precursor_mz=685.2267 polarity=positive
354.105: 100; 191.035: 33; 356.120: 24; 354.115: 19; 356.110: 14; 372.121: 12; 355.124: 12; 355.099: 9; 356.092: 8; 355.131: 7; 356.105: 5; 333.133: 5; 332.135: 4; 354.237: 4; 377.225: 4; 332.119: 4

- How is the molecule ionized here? [2M+Na]+
- Elemental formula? C16H18ClN5O
- Output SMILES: CCCCc1nnc(NCc2cnn(-c3ccc(Cl)cc3)c2)o1
- Identify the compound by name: 5-butyl-N-{[1-(4-chlorophenyl)-1H-pyrazol-4-yl]methyl}-1,3,4-oxadiazol-2-amine
- Instrument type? Bruker timsTOF Pro 2
- Which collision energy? 40 eV
- Collision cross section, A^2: 257.8
